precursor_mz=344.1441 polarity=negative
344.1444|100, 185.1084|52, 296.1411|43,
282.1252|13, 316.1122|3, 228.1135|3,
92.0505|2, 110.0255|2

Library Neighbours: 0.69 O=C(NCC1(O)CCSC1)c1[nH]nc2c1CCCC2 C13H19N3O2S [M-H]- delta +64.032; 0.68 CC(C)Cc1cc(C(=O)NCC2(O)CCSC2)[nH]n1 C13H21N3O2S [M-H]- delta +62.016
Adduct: [M-H]-
Neutral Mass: 345.1511
Formula: C18H23N3O2S
Smiles: CCCc1c(C(=O)NCC2(O)CCSC2)cnn1-c1ccccc1
Instrument: Bruker timsTOF Pro 2
Collision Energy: 20 eV
Ccs: 188.1
